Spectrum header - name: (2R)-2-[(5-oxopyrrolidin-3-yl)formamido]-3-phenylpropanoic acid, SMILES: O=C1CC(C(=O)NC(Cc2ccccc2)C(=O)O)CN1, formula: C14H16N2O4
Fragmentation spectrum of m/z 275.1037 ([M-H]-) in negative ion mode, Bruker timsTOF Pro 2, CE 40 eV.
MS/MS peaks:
high: 98.024 91.055 147.045
mid: 103.055 82.029 164.071 127.052 202.087 110.025 72.009 70.029
low: 140.060
CCS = 166.3
